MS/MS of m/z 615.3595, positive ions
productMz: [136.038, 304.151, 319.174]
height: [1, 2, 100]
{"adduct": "[2M+Na]+", "neutral_mass": "296.1848", "formula": "C14H24N4O3", "smiles": "COc1c(CN2CCCC(O)(CC(N)=O)C2)c(C)nn1C", "name": "2-{3-hydroxy-1-[(5-methoxy-1,3-dimethyl-1H-pyrazol-4-yl)methyl]piperidin-3-yl}acetamide", "instrument": "Bruker timsTOF Pro 2", "collision_energy": "stepped 20/40/60 eV", "ccs": "231.2"}
